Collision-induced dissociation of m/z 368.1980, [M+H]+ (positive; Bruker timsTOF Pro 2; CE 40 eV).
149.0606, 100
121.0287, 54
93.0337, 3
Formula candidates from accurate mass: C13H27ClFN7O2 (+2.3 ppm), C12H27FN7O3P (+2.8 ppm), C21H25N3O3 (+3.1 ppm), C21H25F4N (-4.3 ppm), C11H29N9OS2 (-8.0 ppm); 47 CHNOPSFCl formulas within 10 ppm. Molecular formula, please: C21H25N3O3. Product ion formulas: 149.0606 C9H9O2+; 121.0287 C7H5O2+; 93.0337 C6H5O+. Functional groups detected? amide; benzene ring; pyridine; piperidine. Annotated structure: CCOc1ccc(C(=O)N2CCCC(C(=O)Nc3cccc(C)n3)C2)cc1.
